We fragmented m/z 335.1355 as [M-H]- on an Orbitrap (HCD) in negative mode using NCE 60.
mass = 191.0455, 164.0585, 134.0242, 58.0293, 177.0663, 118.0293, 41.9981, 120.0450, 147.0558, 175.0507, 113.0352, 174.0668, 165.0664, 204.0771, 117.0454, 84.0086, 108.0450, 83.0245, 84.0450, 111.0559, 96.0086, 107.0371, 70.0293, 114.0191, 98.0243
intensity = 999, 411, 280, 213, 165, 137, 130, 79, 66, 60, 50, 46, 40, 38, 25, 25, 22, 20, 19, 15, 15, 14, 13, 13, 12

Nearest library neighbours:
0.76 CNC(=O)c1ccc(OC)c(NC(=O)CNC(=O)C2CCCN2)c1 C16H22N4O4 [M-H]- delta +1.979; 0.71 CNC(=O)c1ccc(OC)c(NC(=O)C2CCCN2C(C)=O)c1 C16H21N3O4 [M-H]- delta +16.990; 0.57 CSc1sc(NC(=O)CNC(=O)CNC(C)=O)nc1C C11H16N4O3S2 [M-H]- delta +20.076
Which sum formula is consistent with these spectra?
C15H20N4O5
Major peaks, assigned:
191.0455 C9H7N2O3-; 177.0663 C9H9N2O2-; 164.0585 C8H8N2O2-; 118.0293 C7H4NO-; 58.0293 C2H4NO-
Top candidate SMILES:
CNC(=O)c1ccc(OC)c(NC(=O)CNC(=O)CNC(C)=O)c1
